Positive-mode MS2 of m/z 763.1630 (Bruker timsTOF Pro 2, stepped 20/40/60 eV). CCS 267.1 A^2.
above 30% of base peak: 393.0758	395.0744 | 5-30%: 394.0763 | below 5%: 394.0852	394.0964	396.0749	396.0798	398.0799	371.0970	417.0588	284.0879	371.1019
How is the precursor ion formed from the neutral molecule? [2M+Na]+. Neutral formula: C15H19ClN4O3S.
